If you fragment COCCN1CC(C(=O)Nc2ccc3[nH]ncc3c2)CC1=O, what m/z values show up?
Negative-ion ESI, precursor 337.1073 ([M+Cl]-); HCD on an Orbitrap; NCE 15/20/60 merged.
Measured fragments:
- INTENSE: 301.1306
- MODERATE: 131.0484 / 132.0562 / 186.0663 / 337.1080
- FAINT: 82.0292 / 156.0658 / 158.0352 / 206.9722 / 214.0618
